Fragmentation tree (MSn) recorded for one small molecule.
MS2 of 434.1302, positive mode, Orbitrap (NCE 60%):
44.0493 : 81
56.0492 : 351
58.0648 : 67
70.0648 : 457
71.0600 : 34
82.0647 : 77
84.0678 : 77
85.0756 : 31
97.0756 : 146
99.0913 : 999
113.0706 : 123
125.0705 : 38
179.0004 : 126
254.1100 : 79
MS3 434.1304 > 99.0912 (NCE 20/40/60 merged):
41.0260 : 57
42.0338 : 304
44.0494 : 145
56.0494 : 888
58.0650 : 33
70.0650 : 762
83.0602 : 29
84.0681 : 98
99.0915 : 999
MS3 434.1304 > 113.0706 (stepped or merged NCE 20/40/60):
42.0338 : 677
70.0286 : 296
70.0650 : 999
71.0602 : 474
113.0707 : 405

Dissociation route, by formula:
C19H19ClF2N7O+ -(C14H8ClF2N5O)-> C5H11N2+
C19H19ClF2N7O+ -(C14H10ClF2N5)-> C5H9N2O+
{"adduct": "[M+H]+", "formula": "C19H18ClF2N7O", "smiles": "O=C(Nc1c(F)cccc1F)N1CCN(Cc2nnnn2-c2ccc(Cl)cc2)CC1"}
